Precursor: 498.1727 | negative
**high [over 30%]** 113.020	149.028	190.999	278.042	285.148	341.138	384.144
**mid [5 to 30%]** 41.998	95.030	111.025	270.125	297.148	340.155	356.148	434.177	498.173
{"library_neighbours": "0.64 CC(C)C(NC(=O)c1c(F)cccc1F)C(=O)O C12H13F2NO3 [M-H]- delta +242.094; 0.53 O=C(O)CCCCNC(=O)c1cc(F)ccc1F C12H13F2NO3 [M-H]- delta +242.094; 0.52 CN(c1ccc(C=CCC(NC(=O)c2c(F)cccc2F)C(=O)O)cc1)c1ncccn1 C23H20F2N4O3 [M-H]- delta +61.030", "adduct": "[M-H]-", "neutral_mass": "499.1806", "formula": "C27H27F2NO6", "class": "Organic acids and derivatives > Carboxylic acids and derivatives > Amino acids, peptides, and analogues", "smiles": "C(=O)(NC(Cc1ccc(-c2c(OC)cc(COCC)cc2OC)cc1)C(=O)O)c1c(F)cccc1F", "name": "Firategrast", "instrument": "Orbitrap ID-X", "collision_energy": "NCE 30%"}
